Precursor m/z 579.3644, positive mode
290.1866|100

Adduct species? [2M+H]+
Best-fit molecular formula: C16H23N3O2
Which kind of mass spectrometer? Bruker timsTOF Pro 2
Collision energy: 40 eV
CCS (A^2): 236.1
